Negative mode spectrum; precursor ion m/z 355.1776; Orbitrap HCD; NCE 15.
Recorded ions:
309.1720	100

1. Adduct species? [M+HCOO]-
2. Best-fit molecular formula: C18H22N4O
3. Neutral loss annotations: CH2O2 (formic acid from the adduct) to 309.1720
4. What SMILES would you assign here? CC(C)CC(C(=O)NCc1nc2ccccc2[nH]1)n1cccc1
